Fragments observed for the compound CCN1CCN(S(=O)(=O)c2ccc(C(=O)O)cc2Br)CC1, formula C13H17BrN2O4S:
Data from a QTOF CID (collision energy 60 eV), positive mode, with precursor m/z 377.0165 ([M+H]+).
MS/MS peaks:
strong (>30%): 72.081 99.092
medium (5-30%): 202.099
weak (<5%): 70.066 82.064 85.076 132.068 142.950 153.937
CCS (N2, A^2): 173.4
